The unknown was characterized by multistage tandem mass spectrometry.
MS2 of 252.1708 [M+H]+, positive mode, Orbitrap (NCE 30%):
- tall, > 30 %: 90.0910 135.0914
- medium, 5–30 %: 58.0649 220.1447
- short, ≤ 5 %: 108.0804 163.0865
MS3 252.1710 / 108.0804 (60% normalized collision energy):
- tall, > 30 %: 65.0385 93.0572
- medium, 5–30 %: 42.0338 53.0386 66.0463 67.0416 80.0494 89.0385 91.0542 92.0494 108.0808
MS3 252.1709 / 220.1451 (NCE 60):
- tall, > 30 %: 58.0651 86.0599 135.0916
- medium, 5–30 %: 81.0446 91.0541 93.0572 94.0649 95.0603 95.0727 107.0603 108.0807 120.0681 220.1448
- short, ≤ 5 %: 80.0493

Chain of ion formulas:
C13H22N3O2+, minus C6H12N2O2 gives C7H10N+
C13H22N3O2+, minus CH4O gives C12H18N3O+
Candidate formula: C13H21N3O2. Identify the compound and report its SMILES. COCCN(C)C(=O)C1CC(C)Cc2cn[nH]c21.
